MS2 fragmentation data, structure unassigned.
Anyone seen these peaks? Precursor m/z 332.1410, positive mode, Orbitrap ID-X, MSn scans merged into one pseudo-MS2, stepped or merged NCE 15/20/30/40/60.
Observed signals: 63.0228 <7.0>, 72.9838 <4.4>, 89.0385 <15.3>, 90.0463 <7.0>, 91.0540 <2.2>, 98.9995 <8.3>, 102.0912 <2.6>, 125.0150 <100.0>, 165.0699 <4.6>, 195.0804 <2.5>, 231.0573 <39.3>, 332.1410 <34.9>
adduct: [M+H]+
formula: C19H22ClNO2
name: N-{2-[(4-chlorobenzyl)oxy]benzyl}-N-(tetrahydro-2-furanylmethyl)amine
smiles: Clc1ccc(COc2ccccc2CNCC2CCCO2)cc1
